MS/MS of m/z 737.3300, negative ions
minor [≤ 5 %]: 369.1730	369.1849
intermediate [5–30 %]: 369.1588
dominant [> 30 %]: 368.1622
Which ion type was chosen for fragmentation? [2M-H]-. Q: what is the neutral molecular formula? C20H23N3O4. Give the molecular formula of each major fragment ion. 368.1622 C20H22N3O4-. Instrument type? Bruker timsTOF Pro 2. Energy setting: 20 eV. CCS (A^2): 256.1.
